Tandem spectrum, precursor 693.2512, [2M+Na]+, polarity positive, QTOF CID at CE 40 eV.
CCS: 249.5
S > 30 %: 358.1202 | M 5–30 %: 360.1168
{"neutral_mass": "335.1304", "formula": "C16H21N3O3S"}
